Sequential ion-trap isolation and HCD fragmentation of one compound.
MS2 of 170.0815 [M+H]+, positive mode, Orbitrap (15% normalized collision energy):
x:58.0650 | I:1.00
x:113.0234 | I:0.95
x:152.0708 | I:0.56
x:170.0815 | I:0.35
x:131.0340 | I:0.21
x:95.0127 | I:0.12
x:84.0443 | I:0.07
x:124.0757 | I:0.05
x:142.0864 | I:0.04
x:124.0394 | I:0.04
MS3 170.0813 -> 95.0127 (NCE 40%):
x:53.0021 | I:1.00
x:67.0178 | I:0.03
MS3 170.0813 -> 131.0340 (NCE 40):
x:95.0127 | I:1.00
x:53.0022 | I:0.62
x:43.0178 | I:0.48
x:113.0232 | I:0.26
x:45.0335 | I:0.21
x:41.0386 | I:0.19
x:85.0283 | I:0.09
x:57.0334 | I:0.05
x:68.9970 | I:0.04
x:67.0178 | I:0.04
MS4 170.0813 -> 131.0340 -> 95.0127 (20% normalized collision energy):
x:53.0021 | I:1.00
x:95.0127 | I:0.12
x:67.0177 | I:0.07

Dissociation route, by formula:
C8H12NO3+ -(C3H9NO)-> C5H3O2+
Formula	C8H11NO3
Smiles	O=C(O)C1(C(=O)NC2CC2)CC1
Name	1-(cyclopropylcarbamoyl)cyclopropane-1-carboxylic acid
